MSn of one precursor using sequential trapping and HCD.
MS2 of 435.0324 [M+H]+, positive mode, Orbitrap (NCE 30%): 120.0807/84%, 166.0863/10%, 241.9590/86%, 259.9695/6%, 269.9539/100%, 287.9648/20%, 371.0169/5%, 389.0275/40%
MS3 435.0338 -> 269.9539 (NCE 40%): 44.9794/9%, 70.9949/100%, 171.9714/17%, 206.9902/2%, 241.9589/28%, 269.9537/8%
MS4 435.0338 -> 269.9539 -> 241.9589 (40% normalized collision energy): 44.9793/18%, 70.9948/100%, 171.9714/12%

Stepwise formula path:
C20H17Cl2N2O3S+ -(C9H11NO2)-> C11H6Cl2NOS+ -(CO)-> C10H6Cl2NS+
- Candidate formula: C20H16Cl2N2O3S
- Identify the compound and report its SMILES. O=C(Cc1csc(-c2c(Cl)cccc2Cl)n1)NC(Cc1ccccc1)C(=O)O
